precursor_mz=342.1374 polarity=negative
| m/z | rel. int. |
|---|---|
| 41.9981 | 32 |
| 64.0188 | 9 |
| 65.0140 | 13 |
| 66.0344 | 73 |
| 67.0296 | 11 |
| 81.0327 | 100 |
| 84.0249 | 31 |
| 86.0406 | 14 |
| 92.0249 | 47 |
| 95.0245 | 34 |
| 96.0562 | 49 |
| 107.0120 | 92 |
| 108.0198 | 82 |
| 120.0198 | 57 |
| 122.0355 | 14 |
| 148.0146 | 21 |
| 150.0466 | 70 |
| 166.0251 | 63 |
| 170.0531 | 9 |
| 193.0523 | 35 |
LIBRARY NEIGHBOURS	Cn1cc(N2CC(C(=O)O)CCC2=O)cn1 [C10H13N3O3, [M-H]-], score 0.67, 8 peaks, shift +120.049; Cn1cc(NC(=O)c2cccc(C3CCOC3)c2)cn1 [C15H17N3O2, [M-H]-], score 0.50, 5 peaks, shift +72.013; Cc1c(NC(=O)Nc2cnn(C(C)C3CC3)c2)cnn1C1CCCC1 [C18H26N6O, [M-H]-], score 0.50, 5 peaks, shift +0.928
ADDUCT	[M-H]-
NEUTRAL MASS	343.1456
FORMULA	C14H19F2N5O3
SMILES	O=C(Cn1cc(NC(=O)N2CCC(F)(F)C2)cn1)N1CCOCC1
INSTRUMENT	Orbitrap ID-X
COLLISION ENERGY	NCE 60
